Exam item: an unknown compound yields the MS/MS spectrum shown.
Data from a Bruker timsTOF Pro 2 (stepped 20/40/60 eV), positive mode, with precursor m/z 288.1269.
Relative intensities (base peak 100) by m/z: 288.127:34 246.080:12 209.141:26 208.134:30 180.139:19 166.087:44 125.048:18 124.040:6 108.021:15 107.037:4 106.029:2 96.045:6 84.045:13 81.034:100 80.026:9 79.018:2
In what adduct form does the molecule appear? [M+H]+. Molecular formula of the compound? C13H21NO4S. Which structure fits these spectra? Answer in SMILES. CC(C)N(C(=O)c1ccc(CS(C)(=O)=O)o1)C(C)C.
